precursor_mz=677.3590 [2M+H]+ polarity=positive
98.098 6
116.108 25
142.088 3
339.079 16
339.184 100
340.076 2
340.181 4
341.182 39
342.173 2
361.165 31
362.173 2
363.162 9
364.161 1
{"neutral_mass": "338.1761", "formula": "C18H27ClN2O2", "rdbe": "6", "smiles": "CC(O)C1CCN(C(=O)NCC(C)(C)Cc2cccc(Cl)c2)C1", "instrument": "Bruker timsTOF Pro 2", "collision_energy": "40 eV", "ccs": "258.2"}
